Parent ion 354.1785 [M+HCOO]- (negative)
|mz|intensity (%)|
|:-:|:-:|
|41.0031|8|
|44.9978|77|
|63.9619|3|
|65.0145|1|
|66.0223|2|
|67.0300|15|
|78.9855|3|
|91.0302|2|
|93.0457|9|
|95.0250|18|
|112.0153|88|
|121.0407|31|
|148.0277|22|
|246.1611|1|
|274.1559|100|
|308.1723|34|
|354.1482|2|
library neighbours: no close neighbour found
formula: C14H23N5O3
fragments: 308.1723 C14H22N5O3-; 121.0407 C6H5N2O-; 112.0153 C3H2N3O2-; 95.0250 C4H3N2O-; 93.0457 C5H5N2-; 67.0300 C3H3N2-; 41.0031 C2HO-
neutral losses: CH2O2 (formic acid from the adduct) to 308.1723
groups: amide, tertiary amine, nitro, pyrrolidine, pyrazole
smiles: C(=O)(CCn1cc([N+](=O)[O-])cn1)NCC(C)(C)N1CCCC1
instrument: Orbitrap ID-X, MSn scans merged into one pseudo-MS2
collision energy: merged NCE 15/20/40/60
